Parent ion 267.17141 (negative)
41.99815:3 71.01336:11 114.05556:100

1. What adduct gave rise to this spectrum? [M-H]-
2. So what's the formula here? C14H24N2O3
3. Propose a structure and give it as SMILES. CC(NC(=O)NC1CC(C(=O)O)C1)C1CCCCC1
4. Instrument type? Orbitrap ID-X
5. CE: NCE 60%
